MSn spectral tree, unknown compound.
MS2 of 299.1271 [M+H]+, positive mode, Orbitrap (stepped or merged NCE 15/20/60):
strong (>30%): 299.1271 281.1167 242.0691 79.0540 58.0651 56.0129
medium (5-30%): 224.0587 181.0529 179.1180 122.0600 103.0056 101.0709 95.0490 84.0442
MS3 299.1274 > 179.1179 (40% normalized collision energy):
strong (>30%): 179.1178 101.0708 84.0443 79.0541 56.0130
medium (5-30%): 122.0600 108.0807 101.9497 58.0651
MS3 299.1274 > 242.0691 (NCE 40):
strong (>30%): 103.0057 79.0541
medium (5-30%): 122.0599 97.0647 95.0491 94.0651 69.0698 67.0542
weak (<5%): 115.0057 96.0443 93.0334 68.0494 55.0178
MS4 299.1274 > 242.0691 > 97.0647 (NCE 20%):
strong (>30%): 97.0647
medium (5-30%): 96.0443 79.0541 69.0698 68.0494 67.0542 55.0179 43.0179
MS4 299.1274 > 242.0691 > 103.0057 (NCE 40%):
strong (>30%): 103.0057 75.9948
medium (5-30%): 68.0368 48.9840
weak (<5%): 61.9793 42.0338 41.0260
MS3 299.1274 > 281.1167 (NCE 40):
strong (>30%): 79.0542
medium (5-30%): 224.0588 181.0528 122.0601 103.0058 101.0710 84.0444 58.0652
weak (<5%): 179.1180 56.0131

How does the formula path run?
C13H20ClN4O2+ -(C3H5ClN2O)-> C10H15N2O+
C13H20ClN4O2+ -(C3H7N)-> C10H13ClN3O2+ -(C4H4ClN3O)-> C6H9O+
C13H20ClN4O2+ -(C3H7N)-> C10H13ClN3O2+ -(C7H9NO2)-> C3H4ClN2+
C13H20ClN4O2+ -(H2O)-> C13H18ClN4O+
{"formula": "C13H19ClN4O2", "smiles": "O=C(NC1CC(Cn2cc(Cl)cn2)CC1O)N1CCC1"}
